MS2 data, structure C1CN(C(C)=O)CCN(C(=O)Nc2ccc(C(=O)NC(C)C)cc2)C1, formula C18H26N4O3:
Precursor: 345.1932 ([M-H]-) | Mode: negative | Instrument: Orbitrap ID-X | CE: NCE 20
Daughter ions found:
strong (>30%): 203.0818 345.1926
medium (5-30%): 58.0293 141.1027
